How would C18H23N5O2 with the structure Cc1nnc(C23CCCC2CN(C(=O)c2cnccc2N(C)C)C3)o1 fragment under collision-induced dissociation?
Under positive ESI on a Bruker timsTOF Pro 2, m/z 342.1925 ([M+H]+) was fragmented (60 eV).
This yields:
149.0716 (999), 121.0769 (959), 94.0660 (409), 92.0505 (184), 93.0534 (176), 133.0769 (155), 78.0348 (149), 106.0533 (132), 119.0613 (112), 151.0874 (86), 105.0465 (82), 80.0503 (62), 79.0426 (54), 104.0503 (38), 77.0394 (32)
